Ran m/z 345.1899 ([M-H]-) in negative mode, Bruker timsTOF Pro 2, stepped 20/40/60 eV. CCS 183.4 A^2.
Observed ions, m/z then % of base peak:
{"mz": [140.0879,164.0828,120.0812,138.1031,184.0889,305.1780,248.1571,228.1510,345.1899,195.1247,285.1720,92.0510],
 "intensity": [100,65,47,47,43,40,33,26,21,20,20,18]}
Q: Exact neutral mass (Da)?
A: 346.1980
Q: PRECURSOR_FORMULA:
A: C16H24F3N4O-
Q: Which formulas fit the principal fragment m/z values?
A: 164.0828 C8H10N3O-, 140.0879 C8H11FN-, 120.0812 C8H10N-
Q: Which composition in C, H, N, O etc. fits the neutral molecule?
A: C16H25F3N4O
Q: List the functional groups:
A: urea; pyrazole; trifluoromethyl
Q: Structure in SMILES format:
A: CC(C)c1nn(C)cc1NC(=O)N(C)C1CCCCC1C(F)(F)F
